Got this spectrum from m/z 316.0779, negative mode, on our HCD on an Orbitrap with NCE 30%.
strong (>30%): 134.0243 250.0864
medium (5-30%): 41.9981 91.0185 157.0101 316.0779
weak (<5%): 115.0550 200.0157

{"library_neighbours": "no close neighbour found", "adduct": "[M-H]-", "candidate_formulas": "C10H10F3N7O2 (+1.2 ppm), C7H11F4N7O3 (-2.4 ppm), C11H18ClF2NO5 (+3.2 ppm), C10H21FNO5PS (-3.3 ppm), C17H13F2NO3 (-3.7 ppm); 31 CHNOPSFCl formulas within 5 ppm", "formula": "C17H13F2NO3", "diagnostic_ions": "41.9981 = cyanate", "groups": "amide, benzene ring", "smiles": "O=C(NC1Cc2ccccc2C1)c1ccc2c(c1)OC(F)(F)O2"}
